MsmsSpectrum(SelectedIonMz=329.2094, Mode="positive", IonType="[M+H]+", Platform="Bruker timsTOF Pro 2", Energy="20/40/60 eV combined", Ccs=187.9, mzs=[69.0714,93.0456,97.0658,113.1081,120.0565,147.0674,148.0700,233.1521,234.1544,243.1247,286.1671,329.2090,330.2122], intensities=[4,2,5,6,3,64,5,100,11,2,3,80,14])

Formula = C17H24N6O
Smiles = C(CNc1nccnc1C#N)N1CCN(C(=O)C2CCCC2)CC1
